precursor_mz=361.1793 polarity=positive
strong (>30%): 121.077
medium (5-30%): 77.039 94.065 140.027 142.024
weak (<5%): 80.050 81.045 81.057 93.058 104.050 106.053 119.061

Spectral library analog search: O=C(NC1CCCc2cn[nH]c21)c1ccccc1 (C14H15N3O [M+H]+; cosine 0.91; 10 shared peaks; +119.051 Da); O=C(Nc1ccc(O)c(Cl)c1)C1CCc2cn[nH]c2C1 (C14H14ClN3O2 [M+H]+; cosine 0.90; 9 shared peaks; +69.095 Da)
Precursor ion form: [M+H]+
Determine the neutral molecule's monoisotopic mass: 360.1717
Formula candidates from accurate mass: C19H25ClN4O (+0.9 ppm), C21H25FO4 (-4.6 ppm), C12H21F5N6O (+6.5 ppm), C13H30Cl2N4O3 (+7.0 ppm), C19H30ClFOS (+8.4 ppm); 67 CHNOPSFCl formulas within 10 ppm
Molecular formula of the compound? C19H25ClN4O
Which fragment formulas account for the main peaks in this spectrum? 140.027 C7H7ClN+; 121.077 C7H9N2+; 94.065 C6H8N+; 81.045 C4H5N2+; 77.039 C6H5+
Structure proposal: CC(C)(C)n1ncc2c1CCCC2NC(=O)CNc1ccccc1Cl
MS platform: Bruker timsTOF Pro 2
Energy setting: 60 eV
Collision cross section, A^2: 185.9
